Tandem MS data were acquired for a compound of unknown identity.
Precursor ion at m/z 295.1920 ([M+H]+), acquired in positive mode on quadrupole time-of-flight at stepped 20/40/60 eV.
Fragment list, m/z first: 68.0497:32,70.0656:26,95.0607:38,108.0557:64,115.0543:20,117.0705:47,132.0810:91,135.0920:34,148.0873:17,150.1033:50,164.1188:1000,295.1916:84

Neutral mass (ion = [M+H]+): 295.1920 - 1.0073 = 294.1847 Da.
Formula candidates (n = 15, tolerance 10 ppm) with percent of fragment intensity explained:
C18H22N4 +0.9 ppm, 100%
C8H20F2N10 +2.3 ppm, 88%
C15H23FN4O -2.9 ppm, 100%
C17H26O4 +5.5 ppm, 77%
Result: C18H22N4 (+0.9 ppm, RDBE 10). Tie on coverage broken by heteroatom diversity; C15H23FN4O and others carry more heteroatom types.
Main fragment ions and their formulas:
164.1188 C9H14N3+, loss of C9H9N
150.1033 C8H12N3+, loss of C10H11N
132.0810 C9H10N+, loss of C9H13N3
117.0705 C9H9+, loss of C9H14N4
108.0557 C5H6N3+, loss of C13H17N
95.0607 C5H7N2+, loss of C13H16N2
68.0497 C4H6N+, loss of C14H17N3
Explained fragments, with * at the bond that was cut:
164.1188 *Cc1cnc(N2CCCC2)nc1
150.1033 *c1cnc(N2CCCC2)nc1
132.0810 *NC1CCc2ccccc21
117.0705 *C1CCc2ccccc21
Answer: C18H22N4, c1(CNC2CCc3ccccc32)cnc(N2CCCC2)nc1
